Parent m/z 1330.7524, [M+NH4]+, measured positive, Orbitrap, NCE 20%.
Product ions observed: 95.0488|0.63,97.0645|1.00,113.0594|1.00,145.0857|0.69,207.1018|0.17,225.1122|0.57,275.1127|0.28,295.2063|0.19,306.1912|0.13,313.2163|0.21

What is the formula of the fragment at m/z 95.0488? C6H7O+. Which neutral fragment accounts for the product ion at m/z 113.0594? C61H103NO23. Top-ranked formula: C67H108O25. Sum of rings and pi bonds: 14. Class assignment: Steroidal glycosides. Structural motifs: ester; ketone; alcohol; methoxy; glycoside; steroid-type tetracycle. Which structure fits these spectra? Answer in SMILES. CC=C(C)C(=O)OC1CC2C(CC=C3CC(OC4CC(OC)C(OC5CC(OC)C(OC6CC(OC)C(OC7CC(OC)C(OC8CC(OC)C(OC9OC(CO)C(O)C(O)C9O)C(C)O8)C(C)O7)C(C)O6)C(C)O5)C(C)O4)CCC32C)C2(O)CCC(C(C)=O)C12C.
